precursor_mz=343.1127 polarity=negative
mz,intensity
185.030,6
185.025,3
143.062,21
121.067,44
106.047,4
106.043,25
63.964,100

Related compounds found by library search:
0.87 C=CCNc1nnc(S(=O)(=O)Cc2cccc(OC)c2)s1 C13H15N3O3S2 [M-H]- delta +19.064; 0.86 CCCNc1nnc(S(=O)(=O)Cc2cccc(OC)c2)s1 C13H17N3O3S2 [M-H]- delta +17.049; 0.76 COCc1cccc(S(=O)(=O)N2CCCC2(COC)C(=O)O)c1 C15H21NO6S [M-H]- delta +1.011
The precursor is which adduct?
[M-H]-
Predicted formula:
C18H20N2O3S
Note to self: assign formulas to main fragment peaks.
143.062 C9H7N2-; 121.067 C8H9O-; 106.043 C7H6O-; 63.964 O2S-
Structure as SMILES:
CCN(c1ccc2[nH]ccc2c1)S(=O)(=O)Cc1cccc(OC)c1
What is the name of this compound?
N-ethyl-N-(1H-indol-5-yl)-1-(3-methoxyphenyl)methanesulfonamide
MS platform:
Bruker timsTOF Pro 2
Which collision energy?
40 eV
Collision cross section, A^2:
175.4
